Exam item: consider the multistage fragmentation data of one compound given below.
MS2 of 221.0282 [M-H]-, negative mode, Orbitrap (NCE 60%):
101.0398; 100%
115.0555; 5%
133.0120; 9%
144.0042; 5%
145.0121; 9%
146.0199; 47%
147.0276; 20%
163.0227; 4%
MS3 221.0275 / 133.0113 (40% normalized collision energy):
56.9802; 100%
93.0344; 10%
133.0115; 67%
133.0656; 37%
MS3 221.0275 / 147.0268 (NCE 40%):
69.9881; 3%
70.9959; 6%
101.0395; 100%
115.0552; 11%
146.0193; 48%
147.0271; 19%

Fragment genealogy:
C11H9O3S-, minus C3H4O3 gives C8H5S-
C11H9O3S-, minus C2H2O3 gives C9H7S-
1. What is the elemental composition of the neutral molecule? C11H10O3S
2. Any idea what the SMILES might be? c12ccccc1sc(C(=O)O)c2COC
3. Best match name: 3-(methoxymethyl)-1-benzothiophene-2-carboxylic acid
